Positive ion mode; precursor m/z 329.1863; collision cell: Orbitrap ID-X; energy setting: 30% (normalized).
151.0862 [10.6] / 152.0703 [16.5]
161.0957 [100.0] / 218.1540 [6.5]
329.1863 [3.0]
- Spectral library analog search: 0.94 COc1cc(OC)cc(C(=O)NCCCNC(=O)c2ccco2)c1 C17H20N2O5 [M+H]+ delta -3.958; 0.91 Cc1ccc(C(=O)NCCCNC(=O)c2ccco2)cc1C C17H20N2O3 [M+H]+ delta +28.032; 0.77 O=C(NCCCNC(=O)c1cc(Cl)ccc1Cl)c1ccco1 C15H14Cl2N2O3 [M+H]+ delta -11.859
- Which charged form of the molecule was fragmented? [M+H]+
- Give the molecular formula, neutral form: C19H24N2O3
- Structure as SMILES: CC(C)(C)c1ccc(C(=O)NCCCNC(=O)c2ccco2)cc1
